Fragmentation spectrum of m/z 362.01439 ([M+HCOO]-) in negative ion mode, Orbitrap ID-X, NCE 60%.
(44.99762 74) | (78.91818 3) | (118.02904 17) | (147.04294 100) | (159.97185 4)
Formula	C14H12BrN3O
Smiles	Brc1ccc(CNc2cc(-c3ccco3)[nH]n2)cc1
Name	N-(4-bromobenzyl)-N-[3-(2-furyl)-1H-pyrazol-5-yl]amine
